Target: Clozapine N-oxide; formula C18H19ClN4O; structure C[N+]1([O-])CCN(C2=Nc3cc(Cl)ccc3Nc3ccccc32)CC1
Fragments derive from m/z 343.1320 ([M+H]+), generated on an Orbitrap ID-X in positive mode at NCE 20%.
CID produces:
strong (>30%): 85.076 [C4H9N2+] 99.091 [C5H11N2+] 243.056 244.064 [C13H11ClN3+] 256.064 [C14H11ClN3+] 299.106 [C16H16ClN4+]
medium (5-30%): 56.049 [C3H6N+] 58.065 [C3H8N+] 70.065 [C4H8N+] 82.065 [C5H8N+] 83.060 [C4H7N2+] 101.107 [C5H13N2+] 215.037 [C12H8ClN2+] 239.037 [C14H8ClN2+] 245.048 255.068 [C15H12ClN2+] 268.064 [C15H11ClN3+] 270.079 [C15H13ClN3+] 325.122 [C18H18ClN4+] 343.132 [C18H20ClN4O+]
